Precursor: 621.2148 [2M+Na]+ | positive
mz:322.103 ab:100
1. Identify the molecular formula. C13H21N3OS2
2. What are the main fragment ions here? 322.103 C13H21N3NaOS2+
3. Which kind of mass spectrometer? Bruker timsTOF Pro 2
4. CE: 40 eV
5. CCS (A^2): 239.5
